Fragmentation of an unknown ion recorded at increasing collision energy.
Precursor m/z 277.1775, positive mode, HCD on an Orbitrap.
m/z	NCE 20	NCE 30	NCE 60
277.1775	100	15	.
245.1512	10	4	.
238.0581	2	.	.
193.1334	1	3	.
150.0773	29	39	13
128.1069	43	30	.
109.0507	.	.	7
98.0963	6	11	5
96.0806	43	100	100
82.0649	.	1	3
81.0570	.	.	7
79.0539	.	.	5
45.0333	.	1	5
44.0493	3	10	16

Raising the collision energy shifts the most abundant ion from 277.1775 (C13H21N6O+) to 96.0806 (C6H10N+).
Ion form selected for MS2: [M+H]+. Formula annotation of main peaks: 245.1512 C12H17N6+; 150.0773 C6H8N5+; 128.1069 C7H14NO+; 98.0963 C6H12N+; 96.0806 C6H10N+; 44.0493 C2H6N+. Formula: C13H20N6O. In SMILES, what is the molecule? COCC1(CNc2cc(C)nc3ncnn23)CCCN1.
